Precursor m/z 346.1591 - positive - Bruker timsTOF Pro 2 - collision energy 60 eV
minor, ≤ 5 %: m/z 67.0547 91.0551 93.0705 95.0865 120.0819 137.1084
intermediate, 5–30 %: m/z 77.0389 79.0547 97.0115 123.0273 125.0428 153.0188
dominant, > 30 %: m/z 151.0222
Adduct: [M+H]+
Formula: C18H23N3O2S
Smiles: Cc1nc(C2(NC(=O)c3cc4c(s3)CCC4)CCCCCC2)no1
